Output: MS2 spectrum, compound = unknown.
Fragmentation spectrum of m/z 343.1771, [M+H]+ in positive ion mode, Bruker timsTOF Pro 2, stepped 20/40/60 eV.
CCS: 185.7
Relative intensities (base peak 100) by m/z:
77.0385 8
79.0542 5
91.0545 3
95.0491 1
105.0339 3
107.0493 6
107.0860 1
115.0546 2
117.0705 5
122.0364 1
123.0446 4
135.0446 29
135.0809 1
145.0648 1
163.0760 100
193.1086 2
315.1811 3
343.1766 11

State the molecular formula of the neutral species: C18H22N4O3
Q: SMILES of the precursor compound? Cn1cc(N2CCN(Cc3cccc4c3OCCCO4)CC2=O)cn1
